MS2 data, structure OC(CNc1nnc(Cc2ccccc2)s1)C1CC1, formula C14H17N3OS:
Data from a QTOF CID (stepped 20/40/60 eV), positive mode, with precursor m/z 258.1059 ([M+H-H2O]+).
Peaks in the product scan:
strong (>30%): 258.1066 [C14H16N3S+] 91.0547 [C7H7+]
medium (5-30%): 204.0598 [C10H10N3S+] 175.0332 [C9H7N2S+] 192.0595 [C9H10N3S+]
weak (<5%): 117.0578
